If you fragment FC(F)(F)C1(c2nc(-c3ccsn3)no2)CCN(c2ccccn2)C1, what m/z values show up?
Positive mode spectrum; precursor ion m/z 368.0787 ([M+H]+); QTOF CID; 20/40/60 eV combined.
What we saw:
mz[368.0804] = 100 (C15H13F3N5OS+), mz[215.0800] = 26 (C10H10F3N2+), mz[243.0750] = 23, mz[137.0219] = 17, mz[195.0740] = 15, mz[109.0268] = 8 (C4H4F3+), mz[175.0679] = 7, mz[89.0204] = 6 (C4H3F2+), mz[78.0345] = 4, mz[111.0021] = 4, mz[193.0581] = 2 (C7H8F3N2O+), mz[119.0616] = 2
